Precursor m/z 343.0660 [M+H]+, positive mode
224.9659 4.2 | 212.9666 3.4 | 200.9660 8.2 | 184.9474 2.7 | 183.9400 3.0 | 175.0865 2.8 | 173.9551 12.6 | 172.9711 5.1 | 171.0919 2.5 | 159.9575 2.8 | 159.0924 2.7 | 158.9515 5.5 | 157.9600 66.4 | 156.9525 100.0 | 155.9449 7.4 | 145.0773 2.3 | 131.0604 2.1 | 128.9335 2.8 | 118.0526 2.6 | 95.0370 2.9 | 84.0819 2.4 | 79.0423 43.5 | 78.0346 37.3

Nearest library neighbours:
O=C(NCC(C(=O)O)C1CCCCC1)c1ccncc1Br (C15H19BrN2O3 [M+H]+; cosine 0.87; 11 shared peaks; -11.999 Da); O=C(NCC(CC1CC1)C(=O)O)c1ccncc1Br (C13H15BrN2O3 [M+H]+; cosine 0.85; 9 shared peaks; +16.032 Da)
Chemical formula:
C14H19BrN2O3
Assign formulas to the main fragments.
224.9659 C8H6BrN2O+, 200.9660 C6H6BrN2O+, 172.9711 C5H6BrN2+, 157.9600 C5H5BrN+, 156.9525 C5H4BrN+, 155.9449 C5H3BrN+, 79.0423 C5H5N+, 78.0346 C5H4N+
Molecular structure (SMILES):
CCC(CC)C(NC(=O)c1ccncc1Br)C(=O)OC
Instrument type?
Bruker timsTOF Pro 2
Collision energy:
60 eV
CCS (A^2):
177.8
